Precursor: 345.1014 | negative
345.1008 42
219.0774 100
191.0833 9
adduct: [M-H]-
candidate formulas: C18H19ClN2O3 (+0.7 ppm), C16H16ClFN6 (-6.4 ppm), C15H18F3N2O2P (+8.3 ppm), C13H17ClF2N6O (-9.7 ppm); 90 CHNOPSFCl formulas within 10 ppm
formula: C18H19ClN2O3
fragments: 219.0774 C11H11N2O3-; 191.0833 C10H11N2O2-
smiles: c1cc(C)cc(Cl)c1C(=O)NCC(=O)NCc1ccc(OC)cc1
name: 2-[(2-chloro-4-methylphenyl)formamido]-N-[(4-methoxyphenyl)methyl]acetamide
instrument: Bruker timsTOF Pro 2
collision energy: 20 eV
ccs: 187.7
